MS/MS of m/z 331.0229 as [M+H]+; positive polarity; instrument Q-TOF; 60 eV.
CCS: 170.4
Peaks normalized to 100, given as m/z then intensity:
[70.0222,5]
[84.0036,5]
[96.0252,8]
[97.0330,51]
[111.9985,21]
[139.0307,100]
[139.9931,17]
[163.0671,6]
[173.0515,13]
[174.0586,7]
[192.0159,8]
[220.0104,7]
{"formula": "C12H11FN2O4S2", "smiles": "COC(=O)c1scc(C)c1S(=O)(=O)Nc1ccncc1F"}
